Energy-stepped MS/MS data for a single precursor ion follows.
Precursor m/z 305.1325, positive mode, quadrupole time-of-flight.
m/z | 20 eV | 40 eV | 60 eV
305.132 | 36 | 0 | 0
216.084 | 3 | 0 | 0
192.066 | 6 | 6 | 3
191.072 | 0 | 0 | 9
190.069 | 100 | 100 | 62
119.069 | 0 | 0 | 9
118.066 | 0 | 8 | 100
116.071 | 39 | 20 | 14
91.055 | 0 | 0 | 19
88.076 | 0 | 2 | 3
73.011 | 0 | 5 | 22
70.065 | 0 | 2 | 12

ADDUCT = [M+H]+
FRAGMENTS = 190.069 C11H12NS+, 116.071 C5H10NO2+, 91.055 C7H7+, 70.065 C4H8N+
FORMULA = C16H20N2O2S
SMILES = Cc1ccc(-c2nc(C)c(C(C)N(C)CC(=O)O)s2)cc1
